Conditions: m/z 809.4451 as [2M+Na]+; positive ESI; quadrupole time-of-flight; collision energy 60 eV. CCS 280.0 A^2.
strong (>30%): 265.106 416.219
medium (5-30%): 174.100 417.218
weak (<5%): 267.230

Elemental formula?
C21H27N7O
Determine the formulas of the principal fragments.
265.106 C13H14N4NaO+, 174.100 C8H13N3Na+
Unsaturation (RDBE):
12
Inferred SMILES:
CC(C)(C)c1cc(NC(=O)N2CCCC2Cn2ccnc2)n(-c2ccccn2)n1
